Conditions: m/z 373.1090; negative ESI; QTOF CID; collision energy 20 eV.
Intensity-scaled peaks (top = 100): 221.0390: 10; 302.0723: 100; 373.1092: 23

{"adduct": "[M-H]-", "candidate_formulas": "C16H18N6O3S (+0.4 ppm), C15H22N2O7S (+4.0 ppm), C19H20FN2O3P (-8.8 ppm), C14H25F2O5PS (+9.2 ppm), C11H24ClFN6OS2 (+9.9 ppm); 132 CHNOPSFCl formulas within 10 ppm", "formula": "C16H18N6O3S", "fragments": "302.0723 C13H12N5O2S-; 221.0390 C10H9N2O2S-", "groups": "amide, sulfonamide, benzene ring, pyrazole", "smiles": "NC(=O)CCn1ccc(NS(=O)(=O)c2cnn(Cc3ccccc3)c2)n1"}
